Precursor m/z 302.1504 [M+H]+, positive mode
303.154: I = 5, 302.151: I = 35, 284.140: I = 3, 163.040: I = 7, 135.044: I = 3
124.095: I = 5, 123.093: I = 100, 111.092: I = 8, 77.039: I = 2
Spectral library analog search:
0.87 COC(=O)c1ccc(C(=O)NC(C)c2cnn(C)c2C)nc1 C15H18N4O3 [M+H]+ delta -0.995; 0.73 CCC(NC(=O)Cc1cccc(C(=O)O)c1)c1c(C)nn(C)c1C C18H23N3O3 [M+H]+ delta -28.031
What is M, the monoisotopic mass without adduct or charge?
301.1426
Formulas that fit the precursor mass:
C16H19N3O3 (+1.6 ppm), C10H25Cl2N5O (-1.6 ppm), C10H21F2N3O5 (-6.0 ppm); 31 CHNOPSFCl formulas within 10 ppm
Predicted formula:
C16H19N3O3
Write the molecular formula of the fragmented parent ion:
C16H20N3O3+
Annotate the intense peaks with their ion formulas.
163.040 C9H7O3+; 123.093 C7H11N2+; 111.092 C6H11N2+
Which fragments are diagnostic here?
77.039 = phenyl
Putative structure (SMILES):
Cc1ccc(C(=O)NCc2c(C)nn(C)c2C)cc1C(=O)O
Instrument:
Bruker timsTOF Pro 2
Energy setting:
20/40/60 eV combined
Collision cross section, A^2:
179.2
